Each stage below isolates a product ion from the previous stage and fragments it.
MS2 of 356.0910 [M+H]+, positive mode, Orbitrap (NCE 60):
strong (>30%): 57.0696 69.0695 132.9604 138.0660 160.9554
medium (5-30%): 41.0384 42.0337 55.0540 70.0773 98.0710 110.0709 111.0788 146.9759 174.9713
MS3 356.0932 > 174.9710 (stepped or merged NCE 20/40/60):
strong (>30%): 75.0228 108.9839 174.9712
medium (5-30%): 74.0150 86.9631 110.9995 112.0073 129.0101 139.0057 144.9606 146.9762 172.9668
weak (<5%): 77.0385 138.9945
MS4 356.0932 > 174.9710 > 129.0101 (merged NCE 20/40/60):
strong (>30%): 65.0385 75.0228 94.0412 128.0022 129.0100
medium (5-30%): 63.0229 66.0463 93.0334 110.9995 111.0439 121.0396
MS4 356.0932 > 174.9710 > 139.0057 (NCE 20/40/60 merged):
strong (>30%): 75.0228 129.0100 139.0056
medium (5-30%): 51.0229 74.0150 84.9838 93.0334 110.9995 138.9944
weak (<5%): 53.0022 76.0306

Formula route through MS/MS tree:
C16H20Cl2N3O2+ -(C9H15N3O)-> C7H5Cl2O+
Elemental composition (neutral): C16H19Cl2N3O2. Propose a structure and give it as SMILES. Cc1nc(C)n(C(Oc2ccc(Cl)cc2Cl)C(=O)C(C)(C)C)n1.
